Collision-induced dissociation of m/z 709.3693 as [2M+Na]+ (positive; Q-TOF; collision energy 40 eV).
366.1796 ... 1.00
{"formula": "C19H25N3O3", "fragments": "366.1796 C19H25N3NaO3+"}
